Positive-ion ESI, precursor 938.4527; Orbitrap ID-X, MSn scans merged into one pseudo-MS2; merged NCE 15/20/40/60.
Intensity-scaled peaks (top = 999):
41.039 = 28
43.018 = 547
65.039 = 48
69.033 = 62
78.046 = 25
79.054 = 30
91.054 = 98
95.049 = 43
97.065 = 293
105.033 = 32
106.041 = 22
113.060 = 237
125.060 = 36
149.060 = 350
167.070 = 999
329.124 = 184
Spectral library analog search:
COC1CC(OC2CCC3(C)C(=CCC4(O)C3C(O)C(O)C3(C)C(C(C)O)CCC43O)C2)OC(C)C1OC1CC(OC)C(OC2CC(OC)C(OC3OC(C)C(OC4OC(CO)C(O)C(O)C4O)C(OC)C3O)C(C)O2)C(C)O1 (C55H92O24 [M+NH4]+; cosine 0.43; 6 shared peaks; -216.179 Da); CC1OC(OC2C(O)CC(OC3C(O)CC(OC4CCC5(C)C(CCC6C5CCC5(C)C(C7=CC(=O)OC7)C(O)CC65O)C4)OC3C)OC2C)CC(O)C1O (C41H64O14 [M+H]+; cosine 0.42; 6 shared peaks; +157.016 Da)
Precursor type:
[M+NH4]+
Which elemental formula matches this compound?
C50H64O16
Write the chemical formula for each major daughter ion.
167.070 C9H11O3+; 149.060 C9H9O2+; 113.060 C6H9O2+; 97.065 C6H9O+; 91.054 C7H7+; 69.033 C4H5O+; 65.039 C5H5+; 43.018 C2H3O+
Proposed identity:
Deschlorothricin
Identify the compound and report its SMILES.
COc1cccc(C)c1C(=O)OC1CC(OC2C(O)CC(OC3CCCC4C3C=CC3CCCCC=CC5C=C(C(=O)O)C(C)CC56OC(=O)C(=C6O)OC(=O)C34C)OC2C)OC(C)C1O
